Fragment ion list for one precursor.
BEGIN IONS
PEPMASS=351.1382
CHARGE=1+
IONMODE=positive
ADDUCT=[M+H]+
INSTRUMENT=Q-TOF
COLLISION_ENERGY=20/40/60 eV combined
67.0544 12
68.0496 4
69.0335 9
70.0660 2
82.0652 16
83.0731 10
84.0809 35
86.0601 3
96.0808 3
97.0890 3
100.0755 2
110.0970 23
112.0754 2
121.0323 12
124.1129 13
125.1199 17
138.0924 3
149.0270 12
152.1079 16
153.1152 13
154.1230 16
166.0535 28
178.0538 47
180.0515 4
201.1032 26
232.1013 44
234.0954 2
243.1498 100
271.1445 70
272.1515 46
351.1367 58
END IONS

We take [M+H]+, so the intact neutral weighs 351.1382 - 1.0073 = 350.1309 Da.
formula_candidates=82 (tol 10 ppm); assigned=C17H22N2O4S; error=+2.6 ppm; rdbe=8
Explaining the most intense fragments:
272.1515 C16H20N2O2+, loss of CH3O2S
271.1445 C16H19N2O2+, loss of CH4O2S
243.1498 C15H19N2O+, loss of C2H4O3S
232.1013 C10H18NO3S+, loss of C7H5NO
178.0538 C6H12NO3S+, loss of C11H11NO
166.0535 C5H12NO3S+, loss of C12H11NO
84.0809 C5H10N+, loss of C12H13NO4S; tetrahydropyridinium (piperidine type)
Fragment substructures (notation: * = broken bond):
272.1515 *C(C)(C)C(=O)N1CCC(Oc2ccc(C#N)cc2)CC1
271.1445 *C(C)(C)C(=O)N1CCC(Oc2ccc(C#N)cc2)CC1
232.1013 *C1CCN(C(=O)C(C)(C)S(C)(=O)=O)CC1
166.0535 *N(*)C(=O)C(C)(C)S(C)(=O)=O
Result: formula C17H22N2O4S, SMILES CC(C)(C(=O)N1CCC(Oc2ccc(C#N)cc2)CC1)S(C)(=O)=O
